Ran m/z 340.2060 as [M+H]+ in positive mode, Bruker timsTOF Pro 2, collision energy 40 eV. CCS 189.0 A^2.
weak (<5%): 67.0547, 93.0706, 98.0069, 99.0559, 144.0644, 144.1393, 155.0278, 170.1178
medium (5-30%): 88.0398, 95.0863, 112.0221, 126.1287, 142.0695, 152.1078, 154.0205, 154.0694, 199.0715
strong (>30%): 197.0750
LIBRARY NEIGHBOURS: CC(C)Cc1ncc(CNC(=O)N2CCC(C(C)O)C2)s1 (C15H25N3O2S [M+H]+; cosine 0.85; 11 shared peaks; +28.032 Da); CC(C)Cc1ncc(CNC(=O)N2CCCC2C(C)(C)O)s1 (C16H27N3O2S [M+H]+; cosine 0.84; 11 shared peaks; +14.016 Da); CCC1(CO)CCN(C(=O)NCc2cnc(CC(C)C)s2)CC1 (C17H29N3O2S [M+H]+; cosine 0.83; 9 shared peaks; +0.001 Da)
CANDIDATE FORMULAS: C10H29N9S2 (0.0 ppm), C17H29N3O2S (+2.0 ppm), C12H30ClN7S (+4.5 ppm), C14H25N7O3 (-9.3 ppm); 28 CHNOPSFCl formulas within 10 ppm
FORMULA: C17H29N3O2S
SMILES: N(C)(CC1CCCCC1O)C(=O)NCc1cnc(CC(C)C)s1
NAME: 1-[(2-hydroxycyclohexyl)methyl]-1-methyl-3-{[2-(2-methylpropyl)-1,3-thiazol-5-yl]methyl}urea
